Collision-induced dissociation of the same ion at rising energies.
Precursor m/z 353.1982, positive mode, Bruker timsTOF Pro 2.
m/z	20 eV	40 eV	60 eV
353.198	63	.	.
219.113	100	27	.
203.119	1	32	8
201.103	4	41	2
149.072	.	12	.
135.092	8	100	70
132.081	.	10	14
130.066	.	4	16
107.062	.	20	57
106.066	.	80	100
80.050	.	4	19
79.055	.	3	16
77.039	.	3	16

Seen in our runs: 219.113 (C12H15N2O2+) tops the low-energy scan, 106.066 (C7H8N+) tops the high-energy scan.
- Identify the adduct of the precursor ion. [M+H]+
- Main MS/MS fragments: 219.113 C12H15N2O2+, 203.119 C12H15N2O+, 201.103 C12H13N2O+, 149.072 C8H9N2O+, 135.092 C8H11N2+, 132.081 C9H10N+, 130.066 C9H8N+, 107.062 C6H7N2+
- Empirical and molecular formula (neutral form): C20H24N4O2
- Structural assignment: CCN1C(=O)CCC(C(=O)NCc2ncccc2C)C1c1ccncc1
